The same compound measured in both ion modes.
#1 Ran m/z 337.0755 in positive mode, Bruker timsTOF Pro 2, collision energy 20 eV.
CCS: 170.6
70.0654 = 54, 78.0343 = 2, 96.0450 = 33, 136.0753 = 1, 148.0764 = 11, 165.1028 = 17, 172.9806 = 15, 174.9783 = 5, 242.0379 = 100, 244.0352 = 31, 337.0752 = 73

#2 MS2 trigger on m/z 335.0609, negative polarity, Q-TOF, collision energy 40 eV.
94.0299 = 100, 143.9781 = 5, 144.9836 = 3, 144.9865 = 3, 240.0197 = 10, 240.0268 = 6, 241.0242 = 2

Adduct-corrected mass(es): 336.0682 from 337.0755 as [M+H]+; 336.0682 from 335.0609 as [M-H]-.
What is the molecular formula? C16H14ClFN2O3
Label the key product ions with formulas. from the [M+H]+ precursor, 242.0379 C11H10ClFNO2+, 172.9806 C7H3ClFO2+, 165.1028 C9H13N2O+, 70.0654 C4H8N+
Identify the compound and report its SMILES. O=C(c1cc(F)cc(Cl)c1O)N1CCC(Oc2ccccn2)C1
